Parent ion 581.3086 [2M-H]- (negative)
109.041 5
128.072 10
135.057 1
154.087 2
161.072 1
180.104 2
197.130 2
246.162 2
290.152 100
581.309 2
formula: C15H21N3O3
groups: carboxylic acid, amide, tertiary amine
smiles: O=C(O)CN(CC1CC1)C1CC(NC(=O)c2ccc[nH]2)C1
name: 2-[(cyclopropylmethyl)[3-(1H-pyrrole-2-amido)cyclobutyl]amino]acetic acid
instrument: Bruker timsTOF Pro 2
collision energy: 20/40/60 eV combined
ccs: 233.4
